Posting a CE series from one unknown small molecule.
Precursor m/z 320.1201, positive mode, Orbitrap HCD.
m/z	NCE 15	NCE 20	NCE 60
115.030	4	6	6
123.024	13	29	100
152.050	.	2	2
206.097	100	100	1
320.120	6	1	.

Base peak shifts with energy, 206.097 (C12H13FNO+) first, then 123.024 (C7H4FO+) at the top of the ramp.
{"adduct": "[M+H]+", "formula": "C16H15F2N3O2", "smiles": "O=C(c1ccccc1F)N1CCC(Oc2ncc(F)cn2)CC1"}
